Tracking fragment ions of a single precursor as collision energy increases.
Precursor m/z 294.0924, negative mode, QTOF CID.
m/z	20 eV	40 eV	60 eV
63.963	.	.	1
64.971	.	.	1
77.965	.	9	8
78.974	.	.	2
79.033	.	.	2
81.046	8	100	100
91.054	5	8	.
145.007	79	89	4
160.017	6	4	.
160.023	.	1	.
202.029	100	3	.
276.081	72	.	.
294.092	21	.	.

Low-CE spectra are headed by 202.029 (C6H8N3O3S-); high-CE spectra are headed by 81.046 (C4H5N2-).
Which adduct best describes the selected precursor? [M-H]-
Neutral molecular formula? C13H17N3O3S
Suggested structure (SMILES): Cn1cc(S(=O)(=O)NCC(O)Cc2ccccc2)cn1
